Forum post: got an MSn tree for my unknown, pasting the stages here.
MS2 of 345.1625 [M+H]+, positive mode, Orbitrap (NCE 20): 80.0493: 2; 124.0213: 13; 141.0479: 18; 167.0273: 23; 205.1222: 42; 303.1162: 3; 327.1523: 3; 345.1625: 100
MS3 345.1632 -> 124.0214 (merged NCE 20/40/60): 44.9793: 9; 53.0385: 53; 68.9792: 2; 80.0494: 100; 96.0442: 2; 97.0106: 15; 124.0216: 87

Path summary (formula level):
C19H25N2O2S+ -(C13H19NO2)-> C6H6NS+
FORMULA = C19H24N2O2S
SMILES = N(=Cc1sccc1C)NC(=O)c1cc(C(C)C)cc(C(C)C)c1O
